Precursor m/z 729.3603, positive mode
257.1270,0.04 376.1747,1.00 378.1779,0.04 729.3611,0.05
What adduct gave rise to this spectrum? [2M+Na]+
So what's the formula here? C19H23N5O2
Formula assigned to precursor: C38H46N10NaO4+
Total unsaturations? 11
In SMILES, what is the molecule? O=C(Cn1nnn(-c2ccccc2)c1=O)NC12CC3CC(CC(C3)C1)C2
MS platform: Bruker timsTOF Pro 2
Collision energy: stepped 20/40/60 eV
CCS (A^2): 267.1
